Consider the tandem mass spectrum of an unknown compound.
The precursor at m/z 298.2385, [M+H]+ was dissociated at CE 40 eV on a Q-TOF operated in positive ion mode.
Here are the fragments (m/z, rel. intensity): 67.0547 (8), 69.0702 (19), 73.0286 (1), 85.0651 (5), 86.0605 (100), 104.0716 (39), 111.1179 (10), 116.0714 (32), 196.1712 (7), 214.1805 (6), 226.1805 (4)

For [M+H]+ the neutral molecule weighs 298.2385 - 1.0073 = 297.2312.
Only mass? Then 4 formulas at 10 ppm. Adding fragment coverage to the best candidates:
C17H31NO3 +2.8 ppm, 100%
C15H28FN5 -5.6 ppm, 19%
C10H28FN7O2 +8.0 ppm, 22%
C12H29F2N5O -9.4 ppm, 0%
Consensus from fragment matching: C17H31NO3 (+2.8 ppm error, RDBE 3).
Main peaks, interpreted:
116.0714 C5H10NO2+, loss of C12H22O
111.1179 C8H15+, loss of C9H17NO3
104.0716 C4H10NO2+, loss of C13H22O
86.0605 C4H8NO+, loss of C13H24O2
69.0702 C5H9+, loss of C12H23NO3
Which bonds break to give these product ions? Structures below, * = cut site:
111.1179 *C1C(C)CCCC1C
104.0716 *OCCC(=O)N(*)C
86.0605 *CCC(=O)N(*)C
Confirmed: CC1CCCC(C)C1N(C)C(=O)CCOC1CCOCC1 (C17H31NO3).
